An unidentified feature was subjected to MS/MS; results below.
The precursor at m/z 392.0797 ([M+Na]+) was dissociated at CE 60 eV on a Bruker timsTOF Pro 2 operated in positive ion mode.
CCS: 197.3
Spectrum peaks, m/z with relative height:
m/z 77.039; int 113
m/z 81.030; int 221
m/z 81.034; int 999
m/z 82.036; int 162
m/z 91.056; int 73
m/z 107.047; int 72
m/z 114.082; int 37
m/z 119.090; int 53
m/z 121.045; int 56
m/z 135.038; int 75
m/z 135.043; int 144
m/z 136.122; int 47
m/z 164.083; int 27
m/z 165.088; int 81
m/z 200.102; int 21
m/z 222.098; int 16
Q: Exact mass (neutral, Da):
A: 369.0896
Q: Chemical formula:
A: C17H15N5O3S
Q: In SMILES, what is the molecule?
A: o1cccc1Cn1cnnc1SCc1noc(-c2ccc(OC)cc2)n1
